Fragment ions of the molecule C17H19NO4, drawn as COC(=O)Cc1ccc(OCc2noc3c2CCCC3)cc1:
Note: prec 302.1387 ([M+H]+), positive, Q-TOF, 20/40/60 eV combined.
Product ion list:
ion 77.039: 8.7 / ion 79.055: 9.9 / ion 80.051: 3.9 / ion 81.070: 5.9 /
ion 91.055: 10.6 / ion 93.058: 2.9 / ion 108.081: 3.9 / ion 119.050: 6.9 /
ion 132.046: 3.1 / ion 136.076: 24.1 / ion 146.061: 3.1 / ion 179.073: 6.3 /
ion 214.123: 14.7 / ion 225.094: 3.0 / ion 242.119: 100.0 / ion 302.140: 26.5
